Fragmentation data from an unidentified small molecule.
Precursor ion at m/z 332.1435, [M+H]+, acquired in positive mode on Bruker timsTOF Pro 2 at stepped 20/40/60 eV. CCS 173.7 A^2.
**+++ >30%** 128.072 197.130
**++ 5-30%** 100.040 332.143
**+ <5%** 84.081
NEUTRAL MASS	331.1354
PRECURSOR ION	C17H22N3O2S+
FORMULA	C17H21N3O2S
RDBE	9
GROUPS	tertiary amine; carbamate; benzene ring; pyrrolidine; thiazole
SMILES	O=C1OCCN1CCCN1CCCC1c1nc2ccccc2s1
NAME	3-{3-[2-(1,3-benzothiazol-2-yl)pyrrolidin-1-yl]propyl}-1,3-oxazolidin-2-one
